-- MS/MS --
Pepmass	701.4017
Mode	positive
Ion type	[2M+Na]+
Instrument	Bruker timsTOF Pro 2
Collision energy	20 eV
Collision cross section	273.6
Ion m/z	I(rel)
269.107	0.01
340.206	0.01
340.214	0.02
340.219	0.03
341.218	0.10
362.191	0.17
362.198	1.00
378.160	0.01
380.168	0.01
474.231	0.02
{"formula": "C19H25N5O", "precursor_ion": "C38H50N10NaO2+", "smiles": "Cc1nc(CN2CCN(C(=O)c3ccc(C4CCC4)cc3)CC2)n[nH]1"}
